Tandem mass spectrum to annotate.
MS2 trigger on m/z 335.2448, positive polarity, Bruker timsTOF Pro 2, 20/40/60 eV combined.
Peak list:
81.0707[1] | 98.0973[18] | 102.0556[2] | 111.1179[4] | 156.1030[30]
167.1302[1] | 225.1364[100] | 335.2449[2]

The [M+H]+ assignment implies a neutral mass of 335.2448 - 1.0073 = 334.2375 Da.
Elemental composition C18H30N4O2 (+1.9 ppm, RDBE 6), picked from 13 formulas within 10 ppm.
What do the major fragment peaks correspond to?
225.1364 C10H17N4O2+, loss of C8H14
156.1030 C8H14NO2+, loss of C10H17N3
111.1179 C8H15+, loss of C10H16N4O2
98.0973 C6H12N+, loss of C12H19N3O2
Rough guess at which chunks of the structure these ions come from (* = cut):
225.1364 *OCC(=O)N1CCCC(Cn2cncn2)C1
156.1030 *CC1CCCN(C(=O)CO*)C1
111.1179 *C1CCCCC1CC
98.0973 *CC1CCCN(*)C1
The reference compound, CCC1CCCCC1OCC(=O)N1CCCC(Cn2cncn2)C1, has the formula C18H30N4O2.
